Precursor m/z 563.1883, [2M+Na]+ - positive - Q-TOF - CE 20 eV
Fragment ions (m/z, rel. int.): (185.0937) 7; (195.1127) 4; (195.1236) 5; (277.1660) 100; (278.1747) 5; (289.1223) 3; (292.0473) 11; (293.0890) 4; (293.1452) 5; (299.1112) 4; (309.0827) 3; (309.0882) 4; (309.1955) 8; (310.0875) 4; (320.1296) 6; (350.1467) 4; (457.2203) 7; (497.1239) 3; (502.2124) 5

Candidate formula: C15H14N2O3. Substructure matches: amide; benzene ring; furan. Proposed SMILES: Cc1occc1C(=O)N1c2ccccc2CC1C(N)=O.
